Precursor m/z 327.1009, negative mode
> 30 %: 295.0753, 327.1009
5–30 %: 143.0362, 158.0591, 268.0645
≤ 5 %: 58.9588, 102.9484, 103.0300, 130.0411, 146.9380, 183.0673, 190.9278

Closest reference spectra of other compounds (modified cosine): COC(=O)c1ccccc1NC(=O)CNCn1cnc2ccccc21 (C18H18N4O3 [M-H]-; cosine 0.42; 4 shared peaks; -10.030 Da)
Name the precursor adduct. [M-H]-
What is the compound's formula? C17H17ClN4O
What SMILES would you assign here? C(C)(CNc1ncnc2cnccc12)(OC)c1cccc(Cl)c1
Instrument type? Orbitrap ID-X, MSn scans merged into one pseudo-MS2
CE: NCE 20/40/45/60 merged
